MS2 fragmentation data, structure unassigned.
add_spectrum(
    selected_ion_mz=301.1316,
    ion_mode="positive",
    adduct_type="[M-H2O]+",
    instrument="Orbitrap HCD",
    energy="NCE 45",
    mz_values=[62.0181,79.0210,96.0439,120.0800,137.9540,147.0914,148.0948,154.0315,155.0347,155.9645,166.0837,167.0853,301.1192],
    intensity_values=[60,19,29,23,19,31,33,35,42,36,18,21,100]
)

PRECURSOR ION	C18H15N5+
FORMULA	C18H17N5O
SMILES	COc1ccccc1-c1c(C)nn2c(-n3ccnc3)cc(C)nc12
